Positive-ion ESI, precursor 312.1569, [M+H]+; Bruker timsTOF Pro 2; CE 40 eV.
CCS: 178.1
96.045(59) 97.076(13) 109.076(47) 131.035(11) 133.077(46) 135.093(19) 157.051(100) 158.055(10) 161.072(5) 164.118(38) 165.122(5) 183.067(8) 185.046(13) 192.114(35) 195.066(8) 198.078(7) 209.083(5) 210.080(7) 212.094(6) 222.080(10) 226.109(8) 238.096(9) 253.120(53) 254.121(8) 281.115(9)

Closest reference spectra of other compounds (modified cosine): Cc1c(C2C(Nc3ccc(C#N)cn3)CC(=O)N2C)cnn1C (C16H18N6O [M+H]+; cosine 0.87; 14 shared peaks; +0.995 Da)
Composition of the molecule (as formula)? C15H17N7O
Which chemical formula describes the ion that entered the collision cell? C15H18N7O+
Assign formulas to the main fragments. 253.120 C13H13N6+; 192.114 C10H14N3O+; 164.118 C9H14N3+; 157.051 C8H5N4+; 135.093 C8H11N2+; 133.077 C8H9N2+; 109.076 C6H9N2+; 96.045 C5H6NO+
What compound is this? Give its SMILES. Cc1c(C2C(Nc3ccc(C#N)nn3)CC(=O)N2C)cnn1C
